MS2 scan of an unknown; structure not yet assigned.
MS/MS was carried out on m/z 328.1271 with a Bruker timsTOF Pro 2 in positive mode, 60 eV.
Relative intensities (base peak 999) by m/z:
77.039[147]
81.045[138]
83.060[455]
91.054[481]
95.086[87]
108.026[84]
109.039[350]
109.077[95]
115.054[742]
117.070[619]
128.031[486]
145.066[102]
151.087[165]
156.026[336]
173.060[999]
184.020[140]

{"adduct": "[M+H]+", "neutral_mass": "327.1195", "precursor_ion": "C15H17F3N3O2+", "fragments": "184.020 C8H4F2NO2+; 156.026 C7H4F2NO+; 151.087 C8H11N2O+; 128.031 C6H4F2N+; 109.039 C5H5N2O+; 83.060 C4H7N2+; 81.045 C4H5N2+; 77.039 C6H5+", "diagnostic_ions": "77.039 = phenyl", "formula": "C15H16F3N3O2", "rdbe": "8", "groups": "amide; phenol; benzene ring; pyrazole; trifluoromethyl", "smiles": "CC(C)c1cc(C(=O)Nc2ccc(O)c(C(F)(F)F)c2)n(C)n1"}
